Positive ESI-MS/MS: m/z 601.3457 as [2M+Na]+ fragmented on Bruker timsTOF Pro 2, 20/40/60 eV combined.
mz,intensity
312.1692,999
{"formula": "C16H23N3O2", "precursor_ion": "C32H46N6NaO4+"}
